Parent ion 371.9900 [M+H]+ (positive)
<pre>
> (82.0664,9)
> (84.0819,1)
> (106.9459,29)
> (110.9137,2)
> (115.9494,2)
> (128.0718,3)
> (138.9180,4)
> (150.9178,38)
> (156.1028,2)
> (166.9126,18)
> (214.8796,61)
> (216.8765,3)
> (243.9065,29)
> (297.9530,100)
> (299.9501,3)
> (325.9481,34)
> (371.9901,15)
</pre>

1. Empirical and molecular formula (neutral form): C12H15Cl2NO4S2
2. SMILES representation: CCOC(=O)C1CCN(S(=O)(=O)c2cc(Cl)sc2Cl)CC1
3. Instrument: Bruker timsTOF Pro 2
4. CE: 20/40/60 eV combined
5. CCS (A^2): 173.1
